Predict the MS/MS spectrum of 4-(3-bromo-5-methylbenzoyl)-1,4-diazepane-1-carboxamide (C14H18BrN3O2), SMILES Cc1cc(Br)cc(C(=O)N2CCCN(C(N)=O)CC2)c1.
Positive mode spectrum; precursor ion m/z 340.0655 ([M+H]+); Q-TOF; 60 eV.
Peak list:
HIGH (above 30% of base peak) at m/z 196.9615; 168.9656; 90.0470.
MID (5-30%) at m/z 89.0394.
CCS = 170.4
